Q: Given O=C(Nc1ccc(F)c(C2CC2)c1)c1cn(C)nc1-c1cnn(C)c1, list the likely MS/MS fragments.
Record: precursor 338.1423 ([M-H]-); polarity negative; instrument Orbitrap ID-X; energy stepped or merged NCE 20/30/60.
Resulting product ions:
up to 5%:
148.0564 [C9H7FN-]
5 to 30%:
41.9981 [CNO-]; 104.0250 [C5H2N3-]; 106.0406 [C5H4N3-]; 119.0485; 134.0720; 154.0870; 187.0619 [C9H7N4O-]; 278.1393 [C16H16N5-]
over 30%:
150.0719 [C9H9FN-]; 338.1420 [C18H17FN5O-]
